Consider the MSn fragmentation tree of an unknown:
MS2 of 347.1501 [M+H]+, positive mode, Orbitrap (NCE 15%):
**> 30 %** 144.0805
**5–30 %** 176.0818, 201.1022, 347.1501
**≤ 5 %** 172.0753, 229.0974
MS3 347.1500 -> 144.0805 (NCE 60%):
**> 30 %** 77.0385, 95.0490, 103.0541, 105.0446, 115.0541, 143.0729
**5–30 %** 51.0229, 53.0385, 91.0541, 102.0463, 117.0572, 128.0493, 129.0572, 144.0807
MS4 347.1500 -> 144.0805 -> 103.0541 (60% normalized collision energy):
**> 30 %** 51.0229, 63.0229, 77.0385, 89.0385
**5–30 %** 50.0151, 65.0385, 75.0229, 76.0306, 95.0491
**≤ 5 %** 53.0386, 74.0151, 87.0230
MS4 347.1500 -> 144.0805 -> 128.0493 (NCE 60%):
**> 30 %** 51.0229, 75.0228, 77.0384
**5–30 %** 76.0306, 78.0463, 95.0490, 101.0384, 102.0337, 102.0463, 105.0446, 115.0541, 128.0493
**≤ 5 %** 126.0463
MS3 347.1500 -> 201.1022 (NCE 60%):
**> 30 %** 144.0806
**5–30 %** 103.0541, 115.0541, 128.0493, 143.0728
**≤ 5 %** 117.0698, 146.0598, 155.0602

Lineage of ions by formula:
C20H19N4O2+ -(C10H9N3O2)-> C10H10N+ -(C2H3N)-> C8H7+
C20H19N4O2+ -(C10H9N3O2)-> C10H10N+ -(CH4)-> C9H6N+
C20H19N4O2+ -(C8H6N2O)-> C12H13N2O+
- Which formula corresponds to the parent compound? C20H18N4O2
- Give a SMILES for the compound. Cn1cc(CC(=O)NCc2nc(-c3ccccc3)no2)c2ccccc21
